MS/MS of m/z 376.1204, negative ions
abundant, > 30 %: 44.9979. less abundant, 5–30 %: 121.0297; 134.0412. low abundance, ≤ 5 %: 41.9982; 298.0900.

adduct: [M+HCOO]-
formula: C18H18FNO4
precursor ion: C19H19FNO6-
fragments: 134.0412 C8H5FN-, 121.0297 C7H5O2-, 44.9979 CHO2-, 41.9982 CNO-
groups: ester, amide, methoxy, benzene ring, aryl fluoride
smiles: COC(CNC(=O)c1ccc(C(=O)OC)cc1)c1cccc(F)c1
instrument: Orbitrap ID-X
collision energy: NCE 60
